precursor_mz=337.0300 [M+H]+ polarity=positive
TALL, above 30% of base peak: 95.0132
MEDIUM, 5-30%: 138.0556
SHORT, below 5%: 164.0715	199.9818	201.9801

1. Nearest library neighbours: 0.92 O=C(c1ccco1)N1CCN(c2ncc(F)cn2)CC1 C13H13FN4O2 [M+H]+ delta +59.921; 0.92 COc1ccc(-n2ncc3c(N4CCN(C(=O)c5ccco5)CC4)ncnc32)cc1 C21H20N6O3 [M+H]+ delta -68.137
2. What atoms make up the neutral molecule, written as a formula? C13H13BrN4O2
3. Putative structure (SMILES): O=C(c1ccco1)N1CCN(c2ncc(Br)cn2)CC1
4. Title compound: 5-bromo-2-[4-(furan-2-carbonyl)piperazin-1-yl]pyrimidine
5. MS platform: Bruker timsTOF Pro 2
6. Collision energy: 40 eV
7. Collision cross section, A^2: 166.2
